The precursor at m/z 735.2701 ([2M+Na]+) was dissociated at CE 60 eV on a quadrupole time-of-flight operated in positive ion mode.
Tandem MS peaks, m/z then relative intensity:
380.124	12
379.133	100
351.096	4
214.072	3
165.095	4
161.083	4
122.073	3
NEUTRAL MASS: 356.1397
FORMULA: C17H17FN6O2
SMILES: Cc1cc(F)ccc1-n1cc(O)c(C(=O)NC2(c3nnc[nH]3)CCC2)n1
NAME: 1-(4-fluoro-2-methylphenyl)-4-hydroxy-N-[1-(4H-1,2,4-triazol-3-yl)cyclobutyl]-1H-pyrazole-3-carboxamide
